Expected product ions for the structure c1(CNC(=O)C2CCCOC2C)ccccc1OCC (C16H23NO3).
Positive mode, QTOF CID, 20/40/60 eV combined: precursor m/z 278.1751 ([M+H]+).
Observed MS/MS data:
| m/z | rel. int. | ion |
|---|---|---|
| 77.0389 | 6 | C6H5+ |
| 79.0545 | 4 | C6H7+ |
| 91.0546 | 50 | C7H7+ |
| 107.0495 | 12 | C7H7O+ |
| 107.0859 | 8 | C8H11+ |
| 127.0758 | 7 | C7H11O2+ |
| 135.0812 | 100 | C9H11O+ |
| 278.1763 | 8 | C16H24NO3+ |
CCS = 164.1
